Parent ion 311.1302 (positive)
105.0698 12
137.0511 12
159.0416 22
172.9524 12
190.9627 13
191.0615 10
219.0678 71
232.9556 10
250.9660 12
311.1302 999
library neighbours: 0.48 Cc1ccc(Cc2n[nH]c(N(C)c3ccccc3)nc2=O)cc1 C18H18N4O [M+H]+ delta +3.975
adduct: [M+H]+
candidate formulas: C17H15FN4O (-0.2 ppm), C13H20F2O6 (+0.4 ppm), C17H23FS2 (+1.3 ppm), C16H22O4S (-3.1 ppm), C20H14N4 (+3.5 ppm); 20 CHNOPSFCl formulas within 5 ppm
formula: C17H15FN4O
fragments: 219.0678 C10H8FN4O+
smiles: Cc1ccc(Cc2n[nH]c(Nc3ccccc3F)nc2=O)cc1
instrument: Orbitrap ID-X
collision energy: 20% (normalized)
